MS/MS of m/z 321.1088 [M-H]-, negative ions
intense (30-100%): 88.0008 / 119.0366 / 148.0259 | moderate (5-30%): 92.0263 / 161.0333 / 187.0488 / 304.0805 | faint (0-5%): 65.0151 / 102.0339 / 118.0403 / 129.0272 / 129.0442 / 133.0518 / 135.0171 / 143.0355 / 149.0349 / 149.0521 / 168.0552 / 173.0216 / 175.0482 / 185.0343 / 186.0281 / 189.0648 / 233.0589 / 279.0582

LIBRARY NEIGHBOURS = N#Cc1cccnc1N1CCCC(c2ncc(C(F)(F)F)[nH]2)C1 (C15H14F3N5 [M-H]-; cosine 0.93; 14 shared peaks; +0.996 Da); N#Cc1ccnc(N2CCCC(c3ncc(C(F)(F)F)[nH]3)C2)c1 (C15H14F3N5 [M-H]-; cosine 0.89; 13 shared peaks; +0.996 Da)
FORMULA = C14H13F3N6
GROUPS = nitrile; piperidine; imidazole; trifluoromethyl
SMILES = N#Cc1nccnc1N1CCCC(c2ncc(C(F)(F)F)[nH]2)C1
INSTRUMENT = Bruker timsTOF Pro 2
COLLISION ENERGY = 60 eV
CCS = 166.8
